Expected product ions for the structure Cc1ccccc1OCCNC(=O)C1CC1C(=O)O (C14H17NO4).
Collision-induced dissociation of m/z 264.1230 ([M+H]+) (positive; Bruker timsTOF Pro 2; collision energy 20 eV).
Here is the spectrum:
138.0551 999
156.0661 350
113.0235 145
246.1133 138
152.1070 109
95.0130 87
135.0816 25
110.0597 22
264.1226 20
